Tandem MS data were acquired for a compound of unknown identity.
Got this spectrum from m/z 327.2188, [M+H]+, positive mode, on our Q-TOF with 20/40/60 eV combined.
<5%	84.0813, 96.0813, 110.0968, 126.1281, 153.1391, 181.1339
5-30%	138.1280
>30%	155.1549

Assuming [M+H]+, what neutral mass results? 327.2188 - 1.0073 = 326.2115 Da.
20 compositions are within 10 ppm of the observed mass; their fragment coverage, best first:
C16H27FN4O2 -0.9 ppm, 100%
C17H31N2O2P -2.4 ppm, 100%
C19H26N4O +2.6 ppm, 100%
C12H23FN10 +7.4 ppm, 100%
Same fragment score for C19H26N4O and C12H23FN10; reported formula C19H26N4O (error +2.6 ppm, RDBE 9).
Observed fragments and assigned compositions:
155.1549 C9H19N2+, loss of C10H8N2O
138.1280 C9H16N+, loss of C10H11N3O
84.0813 C5H10N+, loss of C14H17N3O
Pieces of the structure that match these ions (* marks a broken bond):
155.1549 *N1CC2CCCN2CC1CC
138.1280 *CC1CCCN1CC(*)CC
The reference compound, CCC1CN2CCCC2CN1C(=O)NCCc1cccc(C#N)c1, has the formula C19H26N4O.
Note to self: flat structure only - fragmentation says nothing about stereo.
